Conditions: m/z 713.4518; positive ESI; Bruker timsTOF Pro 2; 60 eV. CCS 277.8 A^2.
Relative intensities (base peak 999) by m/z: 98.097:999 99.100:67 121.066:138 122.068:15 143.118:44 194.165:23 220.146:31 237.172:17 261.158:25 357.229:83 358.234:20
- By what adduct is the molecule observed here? [2M+H]+
- Formula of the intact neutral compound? C20H28N4O2
- Which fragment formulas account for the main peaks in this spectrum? 357.229 C20H29N4O2+; 220.146 C12H18N3O+; 143.118 C7H15N2O+; 121.066 C8H9O+; 98.097 C6H12N+
- Canonical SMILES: Cc1n[nH]c(C)c1C1CCCCCN1C(=O)NC1CCCc2occc21
